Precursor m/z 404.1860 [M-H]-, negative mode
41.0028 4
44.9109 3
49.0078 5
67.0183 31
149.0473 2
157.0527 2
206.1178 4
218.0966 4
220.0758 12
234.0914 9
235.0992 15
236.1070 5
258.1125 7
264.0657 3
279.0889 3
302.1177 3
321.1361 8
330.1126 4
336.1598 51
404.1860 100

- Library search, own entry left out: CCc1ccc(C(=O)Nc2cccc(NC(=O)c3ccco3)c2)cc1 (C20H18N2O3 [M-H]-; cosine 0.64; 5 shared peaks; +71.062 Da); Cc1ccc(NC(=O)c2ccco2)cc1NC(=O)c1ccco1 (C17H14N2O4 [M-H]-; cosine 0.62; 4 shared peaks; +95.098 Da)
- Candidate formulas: C17H31N3O6S (-0.2 ppm), C16H33ClFNO7 (+0.8 ppm), C15H33FNO8P (+1.2 ppm), C25H27NO4 (-1.8 ppm), C23H26F3NO2 (+4.2 ppm); 46 CHNOPSFCl formulas within 5 ppm
- What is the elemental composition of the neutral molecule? C25H27NO4
- Which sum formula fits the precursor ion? C25H26NO4-
- Write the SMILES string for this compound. CCCCOC(=O)C1=C(C)NC2=C(C(=O)CC(c3ccccc3)C2)C1c1ccco1
- Name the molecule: butyl 4-(furan-2-yl)-2-methyl-5-oxo-7-phenyl-1,4,5,6,7,8-hexahydroquinoline-3-carboxylate
- MS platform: Orbitrap ID-X
- Energy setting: merged NCE 20/45/60
